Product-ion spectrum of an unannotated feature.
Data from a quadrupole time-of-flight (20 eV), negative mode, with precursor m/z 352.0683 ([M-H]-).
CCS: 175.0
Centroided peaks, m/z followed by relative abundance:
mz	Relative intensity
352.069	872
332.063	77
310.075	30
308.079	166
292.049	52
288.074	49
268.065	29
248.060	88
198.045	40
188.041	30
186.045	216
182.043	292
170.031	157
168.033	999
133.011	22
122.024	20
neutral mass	353.0754
precursor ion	C13H14ClF3N3O3-
fragments	332.063 C13H13ClF2N3O3-; 308.079 C12H14ClF3N3O-; 248.060 C12H11ClN3O-; 182.043 C6H7F3NO2-; 168.033 C7H7ClN3-
neutral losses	FH (hydrogen fluoride) to 332.063, CO2 (carbon dioxide) to 308.079
formula	C13H15ClF3N3O3
rdbe	6
groups	carboxylic acid, amide, pyrrolidine, pyrazole, trifluoromethyl, aryl chloride
smiles	Cc1nn(CC(=O)N2CC(C(=O)O)C(C(F)(F)F)C2)c(C)c1Cl
